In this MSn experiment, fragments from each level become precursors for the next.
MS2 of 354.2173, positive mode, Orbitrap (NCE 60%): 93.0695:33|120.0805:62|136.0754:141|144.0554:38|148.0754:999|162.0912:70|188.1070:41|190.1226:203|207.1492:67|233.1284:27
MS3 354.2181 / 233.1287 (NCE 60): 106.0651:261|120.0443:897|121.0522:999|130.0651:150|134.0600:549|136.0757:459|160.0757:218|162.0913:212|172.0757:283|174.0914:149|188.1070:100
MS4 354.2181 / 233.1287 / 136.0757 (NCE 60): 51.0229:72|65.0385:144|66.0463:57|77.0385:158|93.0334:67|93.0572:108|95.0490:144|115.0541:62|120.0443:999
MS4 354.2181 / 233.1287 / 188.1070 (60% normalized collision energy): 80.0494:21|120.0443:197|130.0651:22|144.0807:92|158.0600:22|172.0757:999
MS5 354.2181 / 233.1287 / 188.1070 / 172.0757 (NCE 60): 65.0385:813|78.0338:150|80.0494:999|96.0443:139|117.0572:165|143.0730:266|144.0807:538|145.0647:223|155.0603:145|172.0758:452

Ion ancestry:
C21H28N3O2+, minus C8H11N gives C13H17N2O2+, minus C5H7NO gives C8H10NO+
C21H28N3O2+, minus C8H11N gives C13H17N2O2+, minus CH3NO gives C12H14NO+, minus CH4 gives C11H10NO+
Question: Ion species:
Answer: [M+H]+
Question: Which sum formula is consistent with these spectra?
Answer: C21H27N3O2
Question: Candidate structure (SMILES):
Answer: COc1ccccc1N1CCC(CNC(=O)c2cc3c([nH]2)CCCC3)C1
